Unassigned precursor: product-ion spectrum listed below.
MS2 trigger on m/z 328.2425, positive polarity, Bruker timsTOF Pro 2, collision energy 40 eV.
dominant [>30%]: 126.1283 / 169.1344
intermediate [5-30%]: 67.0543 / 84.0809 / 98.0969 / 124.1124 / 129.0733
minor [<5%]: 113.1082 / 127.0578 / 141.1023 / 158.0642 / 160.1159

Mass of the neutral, [M+H]+ basis: 328.2425 - 1.0073 = 327.2352 Da
10 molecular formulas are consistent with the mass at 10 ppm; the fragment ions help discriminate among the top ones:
C17H33N3OS +2.4 ppm, 100%
C17H30FN3O2 +9.2 ppm, 89%
C14H29N7O2 -9.3 ppm, 89%
Peak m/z 129.0733 is consistent with C7H13S+, a subformula of C17H33N3OS but not of C14H29N7O2.
Formula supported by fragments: C17H33N3OS, +2.4 ppm, RDBE 3.
Main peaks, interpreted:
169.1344 C9H17N2O+, loss of C8H17NS
129.0733 C7H13S+, loss of C10H21N3O
126.1283 C8H16N+, loss of C9H18N2OS
124.1124 C8H14N+, loss of C9H20N2OS
98.0969 C6H12N+, loss of C11H22N2OS
84.0809 C5H10N+, loss of C12H24N2OS; tetrahydropyridinium (piperidine type)
67.0543 C5H7+, loss of C12H27N3OS
Observed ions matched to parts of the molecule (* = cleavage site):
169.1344 *C(=O)NC1CCN(CCC)CC1
129.0733 *C1CCC(SCC)C1
126.1283 *C1CCN(CCC)CC1
124.1124 *C1CCN(CCC)CC1
The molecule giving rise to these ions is CCCN1CCC(NC(=O)N(C)C2CCC(SCC)C2)CC1 (C17H33N3OS).
